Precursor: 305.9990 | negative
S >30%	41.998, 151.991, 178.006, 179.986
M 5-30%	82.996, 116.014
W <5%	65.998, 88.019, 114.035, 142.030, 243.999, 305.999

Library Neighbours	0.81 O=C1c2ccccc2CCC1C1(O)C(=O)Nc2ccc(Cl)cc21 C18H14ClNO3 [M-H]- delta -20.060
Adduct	[M-H]-
Formula	C14H10ClNO3S
Fragments	243.999 C13H7ClNS-; 179.986 C8H3ClNO2-; 178.006 C9H5ClNO-; 151.991 C7H3ClNO-; 142.030 C9H4NO-; 116.014 C7H2NO-; 82.996 C4H3S-; 41.998 CNO-
Diagnostic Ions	41.998 = cyanate
Smiles	C1(O)(CC(=O)c2cccs2)C(=O)Nc2ccc(Cl)cc21
Instrument	Orbitrap ID-X, MSn scans merged into one pseudo-MS2
Collision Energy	NCE 15/20/40/60 merged
